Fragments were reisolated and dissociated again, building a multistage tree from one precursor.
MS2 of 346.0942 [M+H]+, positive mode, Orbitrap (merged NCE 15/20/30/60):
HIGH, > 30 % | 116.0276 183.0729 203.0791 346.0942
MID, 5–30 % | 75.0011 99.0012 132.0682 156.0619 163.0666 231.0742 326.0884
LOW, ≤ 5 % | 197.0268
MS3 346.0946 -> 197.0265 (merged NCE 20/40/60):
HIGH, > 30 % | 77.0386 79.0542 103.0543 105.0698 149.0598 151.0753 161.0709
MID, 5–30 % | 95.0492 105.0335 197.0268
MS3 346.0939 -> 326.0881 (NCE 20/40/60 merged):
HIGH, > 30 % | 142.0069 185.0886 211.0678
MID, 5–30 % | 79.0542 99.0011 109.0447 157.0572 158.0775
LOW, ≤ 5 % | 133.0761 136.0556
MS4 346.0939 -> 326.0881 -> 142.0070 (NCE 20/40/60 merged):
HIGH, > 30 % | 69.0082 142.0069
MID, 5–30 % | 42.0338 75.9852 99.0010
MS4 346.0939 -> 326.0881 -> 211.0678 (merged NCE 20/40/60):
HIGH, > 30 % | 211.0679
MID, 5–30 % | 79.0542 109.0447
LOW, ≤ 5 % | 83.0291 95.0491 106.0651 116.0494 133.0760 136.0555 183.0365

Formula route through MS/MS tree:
C13H15F3N5OS+ -(FH)-> C13H14F2N5OS+ -(C9H10F2N2)-> C4H4N3OS+
C13H15F3N5OS+ -(FH)-> C13H14F2N5OS+ -(C3H5N3S)-> C10H9F2N2O+
Q: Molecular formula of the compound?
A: C13H14F3N5OS
Q: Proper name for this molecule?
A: N-(5-methyl-1,3,4-thiadiazol-2-yl)-2-[3-(trifluoromethyl)-4,5,6,7-tetrahydro-1H-indazol-1-yl]acetamide
Q: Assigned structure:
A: Cc1nnc(NC(=O)Cn2nc(C(F)(F)F)c3c2CCCC3)s1
